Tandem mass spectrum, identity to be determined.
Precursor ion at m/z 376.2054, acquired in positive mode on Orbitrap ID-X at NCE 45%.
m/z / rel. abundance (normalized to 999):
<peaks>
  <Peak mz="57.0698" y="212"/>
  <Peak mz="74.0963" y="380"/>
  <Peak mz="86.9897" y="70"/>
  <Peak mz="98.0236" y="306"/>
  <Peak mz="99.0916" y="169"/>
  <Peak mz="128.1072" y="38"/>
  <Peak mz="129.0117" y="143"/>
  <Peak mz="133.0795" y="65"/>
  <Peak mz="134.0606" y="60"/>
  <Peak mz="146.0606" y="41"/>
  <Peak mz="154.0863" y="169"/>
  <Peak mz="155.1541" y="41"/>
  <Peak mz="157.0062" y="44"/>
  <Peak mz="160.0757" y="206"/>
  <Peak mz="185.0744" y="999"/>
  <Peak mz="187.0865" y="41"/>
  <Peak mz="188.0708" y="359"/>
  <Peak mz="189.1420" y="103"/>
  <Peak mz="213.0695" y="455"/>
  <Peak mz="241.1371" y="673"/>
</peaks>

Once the [M+H]+ adduct is accounted for, M = 376.2054 - 1.0073 = 375.1981 Da.
The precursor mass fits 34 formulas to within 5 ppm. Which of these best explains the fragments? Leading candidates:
C20H29N3O2S +0.2 ppm, 98%
C17H30FN3O3S -2.8 ppm, 85%
C13H26FN9OS +4.3 ppm, 76%
Scoring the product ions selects C20H29N3O2S (mass error +0.2 ppm, RDBE 8).
Going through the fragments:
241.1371 C12H21N2OS+, loss of C8H9NO
213.0695 C9H13N2O2S+, loss of C11H17N
188.0708 C11H10NO2+, loss of C9H20N2S
185.0744 C8H13N2OS+, loss of C12H17NO
74.0963 C4H12N+, loss of C16H18N2O2S
Structure: CCCCN=C1SC(CC(=O)Nc2cccc(C)c2)C(=O)N1CCCC (C20H29N3O2S).
Caveat: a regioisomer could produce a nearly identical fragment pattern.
